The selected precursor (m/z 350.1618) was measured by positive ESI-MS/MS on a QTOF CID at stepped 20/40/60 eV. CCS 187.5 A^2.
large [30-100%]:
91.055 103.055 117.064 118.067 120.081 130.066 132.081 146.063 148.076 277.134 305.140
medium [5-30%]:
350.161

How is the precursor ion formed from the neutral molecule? [M+H]+. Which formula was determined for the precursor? C19H20N5O2+. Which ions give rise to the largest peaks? 305.140 C18H17N4O+; 148.076 C9H10NO+; 132.081 C9H10N+; 130.066 C9H8N+; 120.081 C8H10N+; 118.067 C8H8N+; 103.055 C8H7+; 91.055 C7H7+. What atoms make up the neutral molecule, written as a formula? C19H19N5O2. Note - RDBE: 13. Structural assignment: C(c1ccccc1)C(NC(=O)Cn1cc(-c2ccccc2)nn1)C(N)=O. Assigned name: 3-phenyl-2-[2-(4-phenyl-1H-1,2,3-triazol-1-yl)acetamido]propanamide.
